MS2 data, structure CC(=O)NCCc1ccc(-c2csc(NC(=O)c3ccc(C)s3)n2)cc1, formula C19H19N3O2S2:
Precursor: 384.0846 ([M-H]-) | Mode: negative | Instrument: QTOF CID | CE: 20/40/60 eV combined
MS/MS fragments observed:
Large (above 30% of base peak) at m/z 384.0860 165.0130.
Medium (5-30%) at m/z 97.0124 218.0643 215.0284 146.0205.
Small (below 5%) at m/z 259.0768 187.0331 312.0391.
CCS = 206.6
